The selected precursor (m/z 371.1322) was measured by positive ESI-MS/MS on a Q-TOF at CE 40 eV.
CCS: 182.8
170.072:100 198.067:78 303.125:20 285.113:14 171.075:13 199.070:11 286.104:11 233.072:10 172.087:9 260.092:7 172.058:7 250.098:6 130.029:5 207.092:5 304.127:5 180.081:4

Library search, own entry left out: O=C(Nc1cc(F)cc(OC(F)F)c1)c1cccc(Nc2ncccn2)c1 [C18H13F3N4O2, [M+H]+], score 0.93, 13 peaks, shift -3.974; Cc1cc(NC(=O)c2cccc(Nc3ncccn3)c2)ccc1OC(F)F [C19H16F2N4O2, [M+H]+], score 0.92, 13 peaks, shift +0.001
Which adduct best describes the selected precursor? [M+H]+
Possible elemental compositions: C14H14N10O3 (-0.3 ppm), C15H25Cl2F5 (-1.1 ppm), C19H16F2N4O2 (+2.1 ppm), C13H18F4N4O4 (-4.0 ppm), C17H15F5N4 (+8.7 ppm); 119 CHNOPSFCl formulas within 10 ppm
Which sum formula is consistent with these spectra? C19H16F2N4O2
Key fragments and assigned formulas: 303.125 C18H15N4O+, 285.113 C18H13N4+, 172.087 C10H10N3+, 172.058 C8H8F2NO+, 130.029 C8H4NO+
What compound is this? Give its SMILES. Cc1ccc(NC(=O)c2cccc(Nc3ncccn3)c2)cc1OC(F)F
